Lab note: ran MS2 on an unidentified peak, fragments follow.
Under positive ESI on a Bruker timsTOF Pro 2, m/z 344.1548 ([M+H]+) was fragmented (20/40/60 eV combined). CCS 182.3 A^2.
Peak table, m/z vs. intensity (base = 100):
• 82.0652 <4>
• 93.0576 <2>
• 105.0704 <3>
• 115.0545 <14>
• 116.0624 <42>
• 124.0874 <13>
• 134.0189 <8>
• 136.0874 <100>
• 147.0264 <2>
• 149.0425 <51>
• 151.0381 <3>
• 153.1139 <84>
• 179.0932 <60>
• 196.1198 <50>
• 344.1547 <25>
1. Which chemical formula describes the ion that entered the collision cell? C17H22N5OS+
2. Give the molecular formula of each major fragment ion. 196.1198 C8H14N5O+; 179.0932 C8H11N4O+; 153.1139 C7H13N4+; 149.0425 C9H9S+; 136.0874 C7H10N3+; 124.0874 C6H10N3+; 116.0624 C9H8+; 115.0545 C9H7+
3. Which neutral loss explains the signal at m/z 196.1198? C9H8S
4. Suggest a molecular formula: C17H21N5OS
5. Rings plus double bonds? 10
6. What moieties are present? urea, thioether, benzene ring
7. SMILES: O=C(NCc1nnc2n1CCCC2)NC1CCSc2ccccc21
